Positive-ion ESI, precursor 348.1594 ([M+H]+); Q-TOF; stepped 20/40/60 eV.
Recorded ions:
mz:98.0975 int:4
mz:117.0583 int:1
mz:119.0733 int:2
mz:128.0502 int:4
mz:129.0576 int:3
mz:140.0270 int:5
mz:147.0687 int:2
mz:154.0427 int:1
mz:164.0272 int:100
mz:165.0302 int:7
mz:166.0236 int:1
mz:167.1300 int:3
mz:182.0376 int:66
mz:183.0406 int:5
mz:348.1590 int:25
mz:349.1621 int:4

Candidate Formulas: C17H22ClN5O (+2.4 ppm), C12H27F2N3O2S2 (+2.4 ppm), C15H26FN3OS2 (+5.7 ppm), C16H23F2NO5 (-6.6 ppm); 58 CHNOPSFCl formulas within 10 ppm
Formula: C17H22ClN5O
Rdbe: 9
Smiles: CCNc1ccc(Cl)cc1C(=O)N1CCC(Cn2ccnn2)CC1
